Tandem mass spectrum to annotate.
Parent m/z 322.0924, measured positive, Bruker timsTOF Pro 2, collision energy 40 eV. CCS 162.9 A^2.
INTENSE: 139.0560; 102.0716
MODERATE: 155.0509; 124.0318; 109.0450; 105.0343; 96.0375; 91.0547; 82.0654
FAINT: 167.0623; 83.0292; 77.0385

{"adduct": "[M+H]+", "neutral_mass": "321.0846", "precursor_ion": "C13H18F2NO4S+", "formula": "C13H17F2NO4S", "smiles": "c1(F)c(OC)ccc(S(=O)(=O)N2CC(F)CC2CO)c1C"}
